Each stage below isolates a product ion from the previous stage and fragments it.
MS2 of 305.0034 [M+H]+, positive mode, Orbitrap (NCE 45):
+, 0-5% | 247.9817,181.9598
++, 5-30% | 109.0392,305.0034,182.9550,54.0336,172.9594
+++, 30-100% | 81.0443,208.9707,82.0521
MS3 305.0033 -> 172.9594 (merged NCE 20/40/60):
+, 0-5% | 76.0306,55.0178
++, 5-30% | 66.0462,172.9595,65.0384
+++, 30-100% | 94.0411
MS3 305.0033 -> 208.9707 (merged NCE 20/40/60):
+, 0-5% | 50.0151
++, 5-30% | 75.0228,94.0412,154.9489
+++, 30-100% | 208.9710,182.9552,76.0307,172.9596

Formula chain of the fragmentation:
C12H10BrN4O+ -(C4H4N2O)-> C8H6BrN2+
Q: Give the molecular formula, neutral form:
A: C12H9BrN4O
Q: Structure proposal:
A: Brc1cccc(-c2noc(Cn3ccnc3)n2)c1
